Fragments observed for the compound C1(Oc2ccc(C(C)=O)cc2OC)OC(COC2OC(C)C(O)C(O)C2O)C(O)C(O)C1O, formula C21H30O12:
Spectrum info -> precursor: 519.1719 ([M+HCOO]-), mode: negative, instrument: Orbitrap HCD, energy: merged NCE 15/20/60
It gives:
[150.032, 62] / [165.055, 100] / [307.103, 2]
